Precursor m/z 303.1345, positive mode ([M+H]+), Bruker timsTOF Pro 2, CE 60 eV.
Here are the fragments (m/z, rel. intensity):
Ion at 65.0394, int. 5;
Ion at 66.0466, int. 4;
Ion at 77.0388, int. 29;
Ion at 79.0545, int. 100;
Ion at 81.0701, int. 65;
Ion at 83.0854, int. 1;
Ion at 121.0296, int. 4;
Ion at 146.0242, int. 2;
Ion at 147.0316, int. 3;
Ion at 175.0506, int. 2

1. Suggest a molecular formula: C16H18N2O4
2. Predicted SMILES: c12ccc(-c3noc(C4(CCOC)CCC4)n3)cc1OCO2
